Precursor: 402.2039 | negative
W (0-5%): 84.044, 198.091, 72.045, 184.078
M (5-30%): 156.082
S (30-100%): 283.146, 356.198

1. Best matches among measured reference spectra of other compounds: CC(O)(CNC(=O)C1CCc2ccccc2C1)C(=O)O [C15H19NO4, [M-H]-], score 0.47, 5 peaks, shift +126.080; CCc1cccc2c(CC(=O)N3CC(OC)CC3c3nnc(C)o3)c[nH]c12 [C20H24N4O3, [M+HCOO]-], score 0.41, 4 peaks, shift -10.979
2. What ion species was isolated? [M+HCOO]-
3. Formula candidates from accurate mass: C13H33ClN5O2P (-1.0 ppm), C20H27N3O3 (+1.3 ppm), C15H30F3N3OS (-1.3 ppm), C17H34ClF2NS (-3.2 ppm), C20H27F4N (-6.3 ppm); 40 CHNOPSFCl formulas within 10 ppm
4. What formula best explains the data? C20H27N3O3
5. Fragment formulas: 356.198 C20H26N3O3-, 283.146 C17H19N2O2-, 198.091 C13H12NO-, 156.082 C11H10N-, 84.044 C4H6NO-
6. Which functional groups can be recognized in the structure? amide, alcohol, benzene ring, indole, piperidine
7. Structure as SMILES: CNC(=O)CC1(O)CCCN(C(=O)CCc2cn(C)c3ccccc23)C1
8. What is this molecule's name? 2-{3-hydroxy-1-[3-(1-methyl-1H-indol-3-yl)propanoyl]piperidin-3-yl}-N-methylacetamide
9. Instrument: Bruker timsTOF Pro 2
10. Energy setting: 20/40/60 eV combined
11. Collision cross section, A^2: 195.9
